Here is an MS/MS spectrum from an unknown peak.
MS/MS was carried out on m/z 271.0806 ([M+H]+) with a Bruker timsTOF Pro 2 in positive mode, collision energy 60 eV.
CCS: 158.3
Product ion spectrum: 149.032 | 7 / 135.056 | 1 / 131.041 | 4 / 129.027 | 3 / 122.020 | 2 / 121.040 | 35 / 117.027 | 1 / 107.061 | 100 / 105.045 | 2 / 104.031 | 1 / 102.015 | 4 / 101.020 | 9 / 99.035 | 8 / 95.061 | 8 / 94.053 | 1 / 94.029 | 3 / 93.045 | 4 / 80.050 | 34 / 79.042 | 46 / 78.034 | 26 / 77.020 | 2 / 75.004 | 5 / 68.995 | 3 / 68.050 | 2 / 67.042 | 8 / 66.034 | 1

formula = C11H9F3N4O
smiles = O=C(Cn1ccc(C(F)(F)F)n1)Nc1cccnc1
name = N-(pyridin-3-yl)-2-[3-(trifluoromethyl)-1H-pyrazol-1-yl]acetamide
